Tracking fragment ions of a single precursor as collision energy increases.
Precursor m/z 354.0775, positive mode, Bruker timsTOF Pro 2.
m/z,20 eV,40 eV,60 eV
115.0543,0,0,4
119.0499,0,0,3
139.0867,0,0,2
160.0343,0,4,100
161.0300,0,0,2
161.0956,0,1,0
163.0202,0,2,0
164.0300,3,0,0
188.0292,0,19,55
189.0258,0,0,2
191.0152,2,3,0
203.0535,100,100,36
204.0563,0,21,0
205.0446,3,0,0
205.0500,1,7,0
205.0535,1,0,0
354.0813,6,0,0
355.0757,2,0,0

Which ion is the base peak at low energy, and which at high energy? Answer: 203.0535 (C12H11OS+) and 160.0343 (C10H8S+), respectively.
1. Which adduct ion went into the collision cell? [M+Na]+
2. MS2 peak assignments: 203.0535 C12H11OS+; 188.0292 C11H8OS+; 160.0343 C10H8S+
3. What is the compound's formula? C17H17NO4S
4. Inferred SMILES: COc1ccc(-c2ccc(CNC(=O)C3(C(=O)O)CC3)s2)cc1
5. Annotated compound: 1-({[5-(4-methoxyphenyl)thiophen-2-yl]methyl}carbamoyl)cyclopropane-1-carboxylic acid
